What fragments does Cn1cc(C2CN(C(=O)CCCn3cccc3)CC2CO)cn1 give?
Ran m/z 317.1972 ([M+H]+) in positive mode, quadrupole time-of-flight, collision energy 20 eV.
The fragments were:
{mz 136.076 abund 6 (C8H10NO+), mz 182.129 abund 9 (C9H16N3O+), mz 250.156 abund 100 (C13H20N3O2+), mz 317.198 abund 15 (C17H25N4O2+)}
CCS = 176.1
